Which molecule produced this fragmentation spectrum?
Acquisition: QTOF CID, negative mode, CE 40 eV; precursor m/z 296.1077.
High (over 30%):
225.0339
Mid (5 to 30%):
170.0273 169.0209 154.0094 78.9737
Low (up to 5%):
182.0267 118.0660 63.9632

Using [M-H]-, the arithmetic 296.1077 + 1.0073 gives 297.1150 Da for M.
10 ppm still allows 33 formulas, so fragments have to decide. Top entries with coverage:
C13H19N3O3S +0.9 ppm, 100%
C14H12FN7 +3.9 ppm, 83%
C9H15N9OS +9.9 ppm, 83%
Only C13H19N3O3S explains m/z 78.9737, assigning it to HNO2S-; C14H12FN7 does not.
Scoring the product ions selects C13H19N3O3S (mass error +0.9 ppm, RDBE 6).
Interpretation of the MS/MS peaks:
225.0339 C9H9N2O3S-, loss of pyrrolidine (C4H9N)
182.0267 C8H8NO2S-, loss of C5H10N2O
170.0273 C7H8NO2S-, loss of C6H10N2O
169.0209 C7H7NO2S-, loss of C6H11N2O
78.9737 HNO2S-, loss of C13H17N2O
The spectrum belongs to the C13H19N3O3S compound NS(=O)(=O)c1ccc(CCNC(=O)N2CCCC2)cc1.
